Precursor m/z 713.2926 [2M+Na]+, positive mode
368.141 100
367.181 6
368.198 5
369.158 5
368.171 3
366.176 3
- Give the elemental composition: C18H23N3O2S
- MS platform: Bruker timsTOF Pro 2
- Collision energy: stepped 20/40/60 eV
- Collision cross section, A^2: 275.6
